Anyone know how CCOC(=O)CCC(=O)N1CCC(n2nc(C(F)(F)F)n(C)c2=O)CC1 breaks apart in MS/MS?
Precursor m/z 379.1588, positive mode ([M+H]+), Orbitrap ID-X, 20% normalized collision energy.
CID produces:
<pre>
101.0231 / 5 "C4H5O3+"
129.0543 / 10 "C6H9O3+"
251.1109 / 7 "C9H14F3N4O+"
333.1164 / 100 "C13H16F3N4O3+"
379.1583 / 8 "C15H22F3N4O4+"
</pre>
